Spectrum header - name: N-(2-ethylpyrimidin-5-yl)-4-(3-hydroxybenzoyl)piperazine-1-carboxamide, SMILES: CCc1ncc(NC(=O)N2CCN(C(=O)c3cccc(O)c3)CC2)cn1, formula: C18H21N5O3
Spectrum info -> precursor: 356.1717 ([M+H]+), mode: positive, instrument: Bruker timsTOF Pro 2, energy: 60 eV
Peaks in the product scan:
mz: [80.038,80.050,93.034,95.061,121.029,122.072,135.043,150.067]
y: [0.06,0.04,0.47,0.15,0.35,0.13,0.44,1.00]
